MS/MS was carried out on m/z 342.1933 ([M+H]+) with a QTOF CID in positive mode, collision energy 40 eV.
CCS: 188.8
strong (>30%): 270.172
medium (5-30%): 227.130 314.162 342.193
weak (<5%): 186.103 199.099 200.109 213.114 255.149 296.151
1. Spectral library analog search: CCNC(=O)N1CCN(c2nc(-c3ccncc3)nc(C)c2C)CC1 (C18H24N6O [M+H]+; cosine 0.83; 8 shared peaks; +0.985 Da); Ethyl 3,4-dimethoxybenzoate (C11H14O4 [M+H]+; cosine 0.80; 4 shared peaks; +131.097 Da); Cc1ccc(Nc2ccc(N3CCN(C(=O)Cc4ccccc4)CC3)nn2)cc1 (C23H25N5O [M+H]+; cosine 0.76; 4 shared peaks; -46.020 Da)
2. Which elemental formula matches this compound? C18H23N5O2
3. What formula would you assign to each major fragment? 314.162 C16H20N5O2+, 270.172 C15H20N5+, 227.130 C13H15N4+, 199.099 C11H11N4+, 186.103 C11H12N3+
4. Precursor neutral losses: C2H4 (ethylene) to 314.162
5. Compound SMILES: CCOC(=O)N1CCN(c2nc(-c3ccncc3)nc(C)c2C)CC1
